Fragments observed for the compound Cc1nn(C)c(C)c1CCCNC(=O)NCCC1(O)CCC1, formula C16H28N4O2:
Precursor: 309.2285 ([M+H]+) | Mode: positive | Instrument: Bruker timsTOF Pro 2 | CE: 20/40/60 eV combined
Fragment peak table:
strong (>30%): 194.1293 123.0922 291.2186 309.2291 211.1557
medium (5-30%): 151.1234 168.1500 223.1557 111.0926 81.0707
weak (<5%): 79.0550 109.0772 82.0665 149.1078 137.1078
Collision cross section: 169.0
